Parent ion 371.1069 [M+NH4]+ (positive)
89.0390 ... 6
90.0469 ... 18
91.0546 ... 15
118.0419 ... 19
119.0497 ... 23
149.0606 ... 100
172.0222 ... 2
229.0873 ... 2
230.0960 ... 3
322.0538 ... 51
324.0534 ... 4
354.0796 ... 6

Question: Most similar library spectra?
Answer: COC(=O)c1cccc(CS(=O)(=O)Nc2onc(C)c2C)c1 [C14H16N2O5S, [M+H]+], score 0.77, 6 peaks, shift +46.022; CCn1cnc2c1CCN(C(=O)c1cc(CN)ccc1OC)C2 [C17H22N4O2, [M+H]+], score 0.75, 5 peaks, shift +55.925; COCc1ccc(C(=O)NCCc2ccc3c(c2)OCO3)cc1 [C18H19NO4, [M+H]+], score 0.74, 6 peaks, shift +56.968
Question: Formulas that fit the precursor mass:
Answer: C19H15NO4S (+2.5 ppm), C12H9F6N5O (+5.5 ppm), C12H17F6NS2 (+6.8 ppm), C19H12FNO5 (+8.8 ppm); 114 CHNOPSFCl formulas within 10 ppm
Question: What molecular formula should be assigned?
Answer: C19H15NO4S
Question: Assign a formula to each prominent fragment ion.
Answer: 322.0538 C18H12NO3S+; 149.0606 C9H9O2+; 119.0497 C8H7O+
Question: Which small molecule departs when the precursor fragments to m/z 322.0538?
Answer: CH7NO
Question: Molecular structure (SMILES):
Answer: COC(=O)c1cccc(CN2c3cccc4cccc(c34)S2(=O)=O)c1
Question: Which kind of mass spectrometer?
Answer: Bruker timsTOF Pro 2
Question: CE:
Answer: 20/40/60 eV combined
Question: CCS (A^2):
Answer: 187.1
